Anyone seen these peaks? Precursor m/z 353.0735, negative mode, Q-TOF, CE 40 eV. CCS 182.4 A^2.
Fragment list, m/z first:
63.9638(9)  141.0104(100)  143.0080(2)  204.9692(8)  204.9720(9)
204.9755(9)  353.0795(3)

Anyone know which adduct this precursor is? [M-H]-. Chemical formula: C16H19ClN2O3S. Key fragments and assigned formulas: 141.0104 C7H6ClO-, 63.9638 O2S-. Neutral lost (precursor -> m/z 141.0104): C9H12N2O2S. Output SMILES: CCCOc1cc(C)c(Cl)cc1S(=O)(=O)NCc1ccccn1.
